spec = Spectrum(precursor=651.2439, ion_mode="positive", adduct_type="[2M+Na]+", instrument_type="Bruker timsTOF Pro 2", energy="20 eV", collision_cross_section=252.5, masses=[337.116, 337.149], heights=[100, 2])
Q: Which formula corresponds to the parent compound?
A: C17H18N2O4
